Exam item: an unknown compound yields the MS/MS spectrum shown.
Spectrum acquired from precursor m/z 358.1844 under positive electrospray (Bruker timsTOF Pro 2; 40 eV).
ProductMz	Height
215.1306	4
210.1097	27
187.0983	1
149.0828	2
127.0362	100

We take [M+H]+, so the intact neutral weighs 358.1844 - 1.0073 = 357.1771 Da.
Accurate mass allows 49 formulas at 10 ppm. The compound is C19H21F2N5 (+1.7 ppm, 11 rings plus double bonds).
Identify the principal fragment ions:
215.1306 C12H15N4+, loss of C7H7F2N
210.1097 C12H14F2N+, loss of C7H8N4
127.0362 C7H5F2+, loss of C12H17N5
Bond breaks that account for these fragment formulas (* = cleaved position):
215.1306 *CCC(CC*)Nc1nnc(C)c(C)c1C#N
210.1097 *C1CCN(Cc2ccc(F)c(F)c2)CC1
127.0362 *Cc1ccc(F)c(F)c1
Answer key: 3-({1-[(3,4-difluorophenyl)methyl]piperidin-4-yl}amino)-5,6-dimethylpyridazine-4-carbonitrile (C19H21F2N5); SMILES Cc1nnc(NC2CCN(Cc3ccc(F)c(F)c3)CC2)c(C#N)c1C
